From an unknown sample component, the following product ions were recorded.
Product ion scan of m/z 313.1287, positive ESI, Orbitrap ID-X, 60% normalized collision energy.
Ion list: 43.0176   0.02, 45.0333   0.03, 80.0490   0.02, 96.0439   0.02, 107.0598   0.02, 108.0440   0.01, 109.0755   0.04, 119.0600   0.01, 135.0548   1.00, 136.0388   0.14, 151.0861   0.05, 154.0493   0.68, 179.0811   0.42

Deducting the [M+H]+ adduct from the precursor gives 313.1287 - 1.0073 = 312.1214 Da.
22 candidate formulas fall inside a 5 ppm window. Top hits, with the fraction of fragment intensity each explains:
C11H17ClN8O +0.1 ppm, 72%
C16H16N4O3 -2.6 ppm, 100%
C9H16N10OS -4.8 ppm, 94%
Preferred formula C16H16N4O3 -- -2.6 ppm, RDBE 11, strongest fragment support.
Fragment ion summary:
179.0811 C9H11N2O2+, loss of C7H6N2O
151.0861 C8H11N2O+, loss of C8H6N2O2
136.0388 C7H6NO2+, loss of C9H11N3O
135.0548 C7H7N2O+, loss of C9H10N2O2
109.0755 C6H9N2+, loss of C10H8N2O3
Q: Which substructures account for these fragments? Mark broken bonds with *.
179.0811 *CCNC(=O)c1cccn(C)c1=O
136.0388 *C(=O)c1cccn(C)c1=O
135.0548 *n1cc(-c2ccco2)cn1
Everything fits Cn1cccc(C(=O)NCCn2cc(-c3ccco3)cn2)c1=O, a C16H16N4O3 molecule.
